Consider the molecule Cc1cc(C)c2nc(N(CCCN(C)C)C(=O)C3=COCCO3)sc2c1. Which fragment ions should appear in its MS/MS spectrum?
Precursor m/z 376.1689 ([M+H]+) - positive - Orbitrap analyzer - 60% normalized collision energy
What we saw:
# over 30%
86.096,113.023
# 5 to 30%
58.065,191.063,219.095
# up to 5%
84.080
